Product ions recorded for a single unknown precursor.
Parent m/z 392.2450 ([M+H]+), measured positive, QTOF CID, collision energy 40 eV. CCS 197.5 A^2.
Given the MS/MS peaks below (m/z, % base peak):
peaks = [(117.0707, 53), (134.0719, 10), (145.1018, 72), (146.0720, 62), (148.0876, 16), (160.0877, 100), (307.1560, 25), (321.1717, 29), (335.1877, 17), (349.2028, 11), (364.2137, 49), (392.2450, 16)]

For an [M+H]+ ion, the uncharged species has mass 392.2450 - 1.0073 = 391.2377 Da.
Taking C23H29N5O from the 32 candidates at 10 ppm (+1.3 ppm error, RDBE 12).
Explained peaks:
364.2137 C21H26N5O+, loss of ethylene (C2H4)
335.1877 C20H23N4O+, loss of C3H7N
321.1717 C19H21N4O+, loss of C4H9N
307.1560 C18H19N4O+, loss of C5H11N
160.0877 C9H10N3+, loss of C14H20N2O
148.0876 C8H10N3+, loss of C15H20N2O
146.0720 C8H8N3+, loss of C15H22N2O
145.1018 C11H13+, loss of C12H17N5O
117.0707 C9H9+, loss of C14H21N5O
Explained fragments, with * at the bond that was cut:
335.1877 *C(c1ccnc(N)n1)C1(*)CN(C(=O)C2(c3ccccc3C)CCC2)C1
145.1018 *C1(c2ccccc2C)CCC1
The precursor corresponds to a C23H29N5O species with structure Cc1ccccc1C1(C(=O)N2CC3(CN(C)CC3c3ccnc(N)n3)C2)CCC1.
